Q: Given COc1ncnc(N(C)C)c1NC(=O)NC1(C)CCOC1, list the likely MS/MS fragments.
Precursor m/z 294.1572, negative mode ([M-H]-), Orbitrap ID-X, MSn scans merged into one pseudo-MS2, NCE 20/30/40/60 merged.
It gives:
strong (>30%): 137.0468 [C5H5N4O-] 152.0701 [C6H8N4O-] 123.0438 [C5H5N3O-] 167.0937 [C7H11N4O-]
medium (5-30%): 110.0360 65.9985 [C3NO-] 122.0359 [C5H4N3O-] 41.9984 [CNO-] 294.1573 [C13H20N5O3-] 109.0282
weak (<5%): 135.0313 [C5H3N4O-] 95.0490 [C4H5N3-] 55.0301 [C2H3N2-] 67.0301 [C3H3N2-]
